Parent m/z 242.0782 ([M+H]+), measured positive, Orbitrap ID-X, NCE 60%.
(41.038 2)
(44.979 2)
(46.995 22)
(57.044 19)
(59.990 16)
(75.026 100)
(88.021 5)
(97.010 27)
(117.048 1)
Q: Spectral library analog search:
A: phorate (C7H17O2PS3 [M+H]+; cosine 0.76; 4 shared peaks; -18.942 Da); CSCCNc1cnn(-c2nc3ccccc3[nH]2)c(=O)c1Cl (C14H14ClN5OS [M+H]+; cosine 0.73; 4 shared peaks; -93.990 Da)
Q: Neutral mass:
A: 241.0707
Q: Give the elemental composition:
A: C10H15N3S2
Q: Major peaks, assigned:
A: 97.010 C5H5S+, 57.044 C2H5N2+, 46.995 CH3S+
Q: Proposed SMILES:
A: CCSC1=NCN(Cc2cccs2)CN1
